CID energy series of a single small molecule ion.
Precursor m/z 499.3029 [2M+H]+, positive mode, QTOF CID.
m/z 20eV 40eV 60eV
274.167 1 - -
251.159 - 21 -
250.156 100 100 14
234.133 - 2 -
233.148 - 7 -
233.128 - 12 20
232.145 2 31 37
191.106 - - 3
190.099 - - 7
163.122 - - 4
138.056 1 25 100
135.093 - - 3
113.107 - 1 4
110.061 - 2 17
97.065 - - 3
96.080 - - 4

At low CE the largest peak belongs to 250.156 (C13H20N3O2+); by high CE, 138.056 (C7H8NO2+) is largest.
Fragments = 250.156 C13H20N3O2+; 232.145 C13H18N3O+; 138.056 C7H8NO2+; 110.061 C6H8NO+
Formula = C13H19N3O2
Smiles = Cc1cc(CCC(=O)N2CC3CCC3(N)C2)no1
